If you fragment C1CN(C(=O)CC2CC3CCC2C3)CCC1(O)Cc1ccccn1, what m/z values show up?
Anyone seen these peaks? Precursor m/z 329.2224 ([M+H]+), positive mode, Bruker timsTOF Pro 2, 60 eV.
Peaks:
m/z           Intensität
93.059        158
95.086        138
109.102       213
117.058       372
130.066       464
131.074       802
142.066       42
143.073       296
144.081       363
146.097       1000
156.081       56
158.097       477
CCS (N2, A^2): 181.3
